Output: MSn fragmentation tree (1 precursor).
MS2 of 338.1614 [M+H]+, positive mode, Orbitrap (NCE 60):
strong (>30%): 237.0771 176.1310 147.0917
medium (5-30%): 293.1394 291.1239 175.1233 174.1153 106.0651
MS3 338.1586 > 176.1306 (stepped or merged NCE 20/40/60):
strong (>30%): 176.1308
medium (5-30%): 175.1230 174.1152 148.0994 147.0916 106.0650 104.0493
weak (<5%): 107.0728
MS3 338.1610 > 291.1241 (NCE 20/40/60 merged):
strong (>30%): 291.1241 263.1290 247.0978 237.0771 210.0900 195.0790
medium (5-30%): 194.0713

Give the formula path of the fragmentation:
C18H20N5O2+ -(CH5NO)-> C17H15N4O+
{"formula": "C18H19N5O2", "smiles": "NC1(C(=O)Nc2ccc3nc(-c4ccccn4)[nH]c3c2)CCOCC1"}
